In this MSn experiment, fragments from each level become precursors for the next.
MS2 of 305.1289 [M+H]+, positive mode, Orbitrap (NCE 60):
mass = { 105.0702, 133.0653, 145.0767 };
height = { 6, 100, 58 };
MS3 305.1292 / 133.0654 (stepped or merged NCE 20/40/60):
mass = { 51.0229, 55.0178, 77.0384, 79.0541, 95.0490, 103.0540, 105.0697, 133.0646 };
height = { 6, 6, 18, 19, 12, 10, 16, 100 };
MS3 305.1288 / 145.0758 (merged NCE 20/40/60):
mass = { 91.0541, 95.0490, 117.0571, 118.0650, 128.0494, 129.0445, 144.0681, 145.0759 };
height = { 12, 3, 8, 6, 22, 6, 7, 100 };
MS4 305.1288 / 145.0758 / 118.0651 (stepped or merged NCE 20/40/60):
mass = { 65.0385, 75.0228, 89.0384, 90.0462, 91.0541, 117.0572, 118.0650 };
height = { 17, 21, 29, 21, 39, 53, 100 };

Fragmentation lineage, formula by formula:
C19H17N2O2+, minus C10H8N2O gives C9H9O+
C19H17N2O2+, minus C10H8O2 gives C9H9N2+, minus CHN gives C8H8N+
1. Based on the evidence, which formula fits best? C19H16N2O2
2. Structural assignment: O=C(Cc1ccc2c(c1)CCO2)Nc1cccc2cccnc12
